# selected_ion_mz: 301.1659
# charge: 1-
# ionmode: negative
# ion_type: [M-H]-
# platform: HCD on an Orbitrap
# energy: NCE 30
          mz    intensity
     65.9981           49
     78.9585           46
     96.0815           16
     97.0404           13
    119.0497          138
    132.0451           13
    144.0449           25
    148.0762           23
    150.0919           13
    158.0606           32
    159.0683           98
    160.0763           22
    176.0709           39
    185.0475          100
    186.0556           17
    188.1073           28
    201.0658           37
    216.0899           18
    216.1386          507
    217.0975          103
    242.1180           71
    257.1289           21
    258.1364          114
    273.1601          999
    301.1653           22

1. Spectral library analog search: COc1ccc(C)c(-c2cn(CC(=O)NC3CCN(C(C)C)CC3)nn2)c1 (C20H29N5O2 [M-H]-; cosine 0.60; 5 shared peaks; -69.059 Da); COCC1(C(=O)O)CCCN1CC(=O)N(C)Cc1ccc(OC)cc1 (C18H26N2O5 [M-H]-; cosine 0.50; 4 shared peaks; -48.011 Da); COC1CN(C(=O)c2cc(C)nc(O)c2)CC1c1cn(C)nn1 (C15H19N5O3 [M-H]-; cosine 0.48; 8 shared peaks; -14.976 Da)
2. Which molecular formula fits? C16H22N4O2
3. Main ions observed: 176.0709 C10H10NO2-, 158.0606 C10H8NO-, 119.0497 C8H7O-
4. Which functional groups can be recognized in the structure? amide, phenol, benzene ring
5. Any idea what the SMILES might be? CC(c1cccc(O)c1)N(C)C(=O)c1cn(C(C)(C)C)nn1
